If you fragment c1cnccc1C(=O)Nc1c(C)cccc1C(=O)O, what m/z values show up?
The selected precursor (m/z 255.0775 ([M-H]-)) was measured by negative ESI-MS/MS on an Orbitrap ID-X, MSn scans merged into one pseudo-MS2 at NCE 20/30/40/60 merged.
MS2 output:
HIGH (30-100%): 132.0452 183.0922 193.0766
MID (5-30%): 41.9983 78.0347 116.0504 181.0766 211.0871
LOW (0-5%): 122.0245 140.0503 166.0658 180.0688 191.0610 255.0769
